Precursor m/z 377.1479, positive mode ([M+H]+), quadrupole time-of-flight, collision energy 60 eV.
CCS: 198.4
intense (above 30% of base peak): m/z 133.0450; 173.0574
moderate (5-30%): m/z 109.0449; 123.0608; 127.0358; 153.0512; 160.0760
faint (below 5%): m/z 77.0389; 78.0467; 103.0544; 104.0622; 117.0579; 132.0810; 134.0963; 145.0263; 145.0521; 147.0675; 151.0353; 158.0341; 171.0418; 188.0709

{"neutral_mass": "376.1399", "precursor_ion": "C20H20F3N2O2+", "fragments": "173.0574 C9H8F3+, 160.0760 C10H10NO+, 153.0512 C9H7F2+, 151.0353 C9H5F2+, 133.0450 C9H6F+, 127.0358 C7H5F2+, 123.0608 C8H8F+, 104.0622 C8H8+", "formula": "C20H19F3N2O2", "rdbe": "11", "groups": "amide, lactam, benzene ring, trifluoromethyl", "name": "3,3-dimethyl-N-{[2-methyl-4-(trifluoromethyl)phenyl]methyl}-2-oxo-2,3-dihydro-1H-indole-6-carboxamide", "smiles": "Cc1cc(C(F)(F)F)ccc1CNC(=O)c1ccc2c(c1)NC(=O)C2(C)C"}
